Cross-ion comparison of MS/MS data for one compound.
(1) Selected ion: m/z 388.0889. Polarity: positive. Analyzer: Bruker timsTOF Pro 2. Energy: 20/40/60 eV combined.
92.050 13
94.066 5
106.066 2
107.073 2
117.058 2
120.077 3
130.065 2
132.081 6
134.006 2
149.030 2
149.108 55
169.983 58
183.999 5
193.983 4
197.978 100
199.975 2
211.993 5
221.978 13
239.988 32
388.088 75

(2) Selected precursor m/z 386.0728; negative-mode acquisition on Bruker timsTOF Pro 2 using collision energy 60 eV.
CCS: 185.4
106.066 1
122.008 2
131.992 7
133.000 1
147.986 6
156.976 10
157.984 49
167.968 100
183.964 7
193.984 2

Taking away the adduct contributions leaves 387.0816 from 388.0889 as [M+H]+; 387.0801 from 386.0728 as [M-H]-.
Formula	C19H18ClN3O2S
Fragments	from the [M-H]- precursor, 183.964 C7H3ClNOS-; 167.968 C7H3ClNS-; 157.984 C6H5ClNS-; 156.976 C9HOS-; 131.992 C7H2NS-
Smiles	c1ccc(CN(C(=O)CC2Sc3ccc(Cl)cc3NC2=O)C2CC2)cn1
